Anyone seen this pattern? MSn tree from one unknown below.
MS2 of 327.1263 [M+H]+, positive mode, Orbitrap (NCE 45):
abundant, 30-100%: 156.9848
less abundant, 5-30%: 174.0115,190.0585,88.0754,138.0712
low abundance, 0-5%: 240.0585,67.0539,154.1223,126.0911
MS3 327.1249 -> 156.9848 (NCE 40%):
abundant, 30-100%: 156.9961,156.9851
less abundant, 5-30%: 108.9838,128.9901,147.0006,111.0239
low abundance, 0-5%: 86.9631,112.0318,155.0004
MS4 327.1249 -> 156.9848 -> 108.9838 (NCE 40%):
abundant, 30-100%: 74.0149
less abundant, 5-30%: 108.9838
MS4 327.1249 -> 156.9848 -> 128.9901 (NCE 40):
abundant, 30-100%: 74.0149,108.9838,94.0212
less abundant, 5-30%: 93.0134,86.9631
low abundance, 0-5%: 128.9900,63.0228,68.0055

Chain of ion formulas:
C16H21ClFN2O2+ -(C9H18N2O)-> C7H3ClFO+ -(CHFO)-> C6H2Cl+
C16H21ClFN2O2+ -(C9H18N2O)-> C7H3ClFO+ -(CO)-> C6H3ClF+
1. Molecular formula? C16H20ClFN2O2
2. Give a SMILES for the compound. C1CCC1(CNC(=O)c1c(F)cccc1Cl)N1CCOCC1
